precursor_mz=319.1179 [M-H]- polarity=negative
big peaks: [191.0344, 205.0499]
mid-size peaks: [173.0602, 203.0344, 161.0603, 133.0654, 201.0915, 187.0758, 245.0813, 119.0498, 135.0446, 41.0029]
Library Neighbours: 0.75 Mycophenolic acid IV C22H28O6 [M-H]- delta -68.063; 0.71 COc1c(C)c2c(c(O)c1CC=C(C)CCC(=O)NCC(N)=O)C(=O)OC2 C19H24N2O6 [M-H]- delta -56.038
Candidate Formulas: C11H21N4O5P (+0.7 ppm), C16H15F3N4 (+0.9 ppm), C18H21FO2S (+1.7 ppm), C17H20O6 (-2.5 ppm), C13H17ClN8 (-4.0 ppm); 24 CHNOPSFCl formulas within 5 ppm
Formula: C17H20O6
Fragments: 205.0499 C11H9O4-; 191.0344 C10H7O4-; 173.0602 C11H9O2-
Class: Organoheterocyclic compounds > Isocoumarans > Isobenzofuranones
Np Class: Polyketides > Cyclic polyketides
Groups: carboxylic acid, lactone, phenol, methoxy, benzene ring
Smiles: COc1c(C)c2c(c(O)c1CC=C(C)CCC(=O)O)C(=O)OC2
Name: mycophenolic acid
Reported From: Penicillium griseofulvum, Penicillium brevicompactum, Penicillium roqueforti and 2 more
Instrument: Orbitrap ID-X
Collision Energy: NCE 60
